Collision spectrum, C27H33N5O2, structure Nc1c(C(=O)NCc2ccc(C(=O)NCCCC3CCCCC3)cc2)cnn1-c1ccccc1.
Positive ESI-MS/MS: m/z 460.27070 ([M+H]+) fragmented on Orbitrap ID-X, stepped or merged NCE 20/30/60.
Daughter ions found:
"mass/charge","Rel. Int."
"186.06649","100"
"119.08552","9"
"319.11960","6"
"119.04912","6"
"131.06033","4"
"119.06021","4"
"160.08720","4"
"158.07141","3"
"460.27280","3"
"135.08044","2"
